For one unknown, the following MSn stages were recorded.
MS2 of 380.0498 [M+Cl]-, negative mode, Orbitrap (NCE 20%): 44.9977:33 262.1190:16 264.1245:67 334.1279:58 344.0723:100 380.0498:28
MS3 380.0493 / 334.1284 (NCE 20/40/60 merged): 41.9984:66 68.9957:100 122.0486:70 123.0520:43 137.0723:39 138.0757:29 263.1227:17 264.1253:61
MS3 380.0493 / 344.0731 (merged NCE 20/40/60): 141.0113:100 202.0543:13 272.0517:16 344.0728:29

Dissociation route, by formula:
C15H20Cl2NO4S-, minus ClH gives C15H19ClNO4S-
Formula: C15H20ClNO4S
Smiles: Cc1ccc(Cl)c(OC(C)C(=O)NC2CCS(=O)(=O)CC2)c1
